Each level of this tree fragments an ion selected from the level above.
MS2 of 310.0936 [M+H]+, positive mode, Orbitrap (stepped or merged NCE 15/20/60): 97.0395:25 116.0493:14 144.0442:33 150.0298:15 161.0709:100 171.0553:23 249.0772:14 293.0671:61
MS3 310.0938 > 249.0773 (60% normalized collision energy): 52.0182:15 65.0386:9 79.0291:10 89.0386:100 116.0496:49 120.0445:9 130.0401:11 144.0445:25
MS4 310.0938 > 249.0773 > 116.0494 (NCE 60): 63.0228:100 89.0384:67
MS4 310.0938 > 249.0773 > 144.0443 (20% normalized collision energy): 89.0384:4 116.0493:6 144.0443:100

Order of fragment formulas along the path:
C15H12N5O3+ -(CH3NO2)-> C14H9N4O+ -(C6H3N3O)-> C8H6N+
C15H12N5O3+ -(CH3NO2)-> C14H9N4O+ -(C5H3N3)-> C9H6NO+
Q: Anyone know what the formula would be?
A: C15H11N5O3
Q: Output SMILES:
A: NC(=O)c1nccnc1C(=O)Nc1cccc(-c2ncco2)c1
